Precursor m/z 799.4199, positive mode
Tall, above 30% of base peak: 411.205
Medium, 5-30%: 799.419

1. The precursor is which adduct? [2M+Na]+
2. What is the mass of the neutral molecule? 388.2151
3. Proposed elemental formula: C25H28N2O2
4. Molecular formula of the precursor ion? C50H56N4NaO4+
5. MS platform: Bruker timsTOF Pro 2
6. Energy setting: 20 eV
7. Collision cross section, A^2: 272.7
